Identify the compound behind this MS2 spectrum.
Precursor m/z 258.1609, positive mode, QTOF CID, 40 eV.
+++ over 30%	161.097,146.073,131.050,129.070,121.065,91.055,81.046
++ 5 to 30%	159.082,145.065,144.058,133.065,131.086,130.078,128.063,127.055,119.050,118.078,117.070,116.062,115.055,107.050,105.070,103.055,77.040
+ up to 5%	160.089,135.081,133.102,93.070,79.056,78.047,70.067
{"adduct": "[M+H]+", "neutral_mass": "257.1528", "precursor_ion": "C15H20N3O+", "fragments": "161.097 C11H13O+, 121.065 C8H9O+, 91.055 C7H7+", "diagnostic_ions": "91.055 = benzyl/tropylium", "formula": "C15H19N3O", "rdbe": "8", "groups": "methoxy, tertiary amine, benzene ring, pyrrolidine, pyrazole", "smiles": "c1(OC)ccc(C2CCCN2Cc2cc[nH]n2)cc1"}
